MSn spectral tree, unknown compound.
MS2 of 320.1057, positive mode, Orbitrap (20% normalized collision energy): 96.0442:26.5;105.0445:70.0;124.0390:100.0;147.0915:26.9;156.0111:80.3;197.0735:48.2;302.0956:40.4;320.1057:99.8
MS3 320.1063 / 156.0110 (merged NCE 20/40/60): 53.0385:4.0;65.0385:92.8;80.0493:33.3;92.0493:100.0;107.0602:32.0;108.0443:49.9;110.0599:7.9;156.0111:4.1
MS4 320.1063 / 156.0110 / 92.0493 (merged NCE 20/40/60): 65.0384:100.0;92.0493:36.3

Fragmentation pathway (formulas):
C15H18N3O3S+, minus C9H12N2O gives C6H6NO2S+, minus O2S gives C6H6N+
Question: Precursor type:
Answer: [M+H]+
Question: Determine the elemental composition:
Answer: C15H17N3O3S
Question: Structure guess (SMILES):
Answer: CC(C)NS(=O)(=O)c1ccc(NC(=O)c2ccccn2)cc1
